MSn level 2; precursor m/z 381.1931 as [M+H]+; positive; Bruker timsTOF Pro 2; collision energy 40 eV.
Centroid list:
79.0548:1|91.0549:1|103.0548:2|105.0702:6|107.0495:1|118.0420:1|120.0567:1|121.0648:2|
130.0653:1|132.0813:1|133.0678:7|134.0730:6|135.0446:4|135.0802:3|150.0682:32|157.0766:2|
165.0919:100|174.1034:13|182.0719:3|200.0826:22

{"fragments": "200.0826 C11H10N3O+; 165.0919 C10H13O2+; 150.0682 C7H8N3O+", "formula": "C21H24N4O3", "groups": "methoxy; urea; benzene ring; pyrazole", "smiles": "c1(-c2ccccc2)cn(C)nc1NC(=O)NCCc1ccc(OC)c(OC)c1"}
